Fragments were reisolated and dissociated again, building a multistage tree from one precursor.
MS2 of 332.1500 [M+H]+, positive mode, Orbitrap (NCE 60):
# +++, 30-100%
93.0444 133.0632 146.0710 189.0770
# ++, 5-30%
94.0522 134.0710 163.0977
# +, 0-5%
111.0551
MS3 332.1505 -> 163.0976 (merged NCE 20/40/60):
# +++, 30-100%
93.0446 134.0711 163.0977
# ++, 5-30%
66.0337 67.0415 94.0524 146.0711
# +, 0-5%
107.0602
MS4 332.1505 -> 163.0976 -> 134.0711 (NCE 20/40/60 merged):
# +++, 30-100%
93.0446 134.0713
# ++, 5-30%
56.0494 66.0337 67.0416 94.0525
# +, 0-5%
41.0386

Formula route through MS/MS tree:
C19H18N5O+ -(C11H7NO)-> C8H11N4+ -(CH3N)-> C7H8N3+
{"formula": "C19H17N5O", "smiles": "c12ccccc1c(NC(=O)NCCc1nnc3ccccn13)ccc2", "name": "1-naphthalen-1-yl-3-[2-([1,2,4]triazolo[4,3-a]pyridin-3-yl)ethyl]urea"}
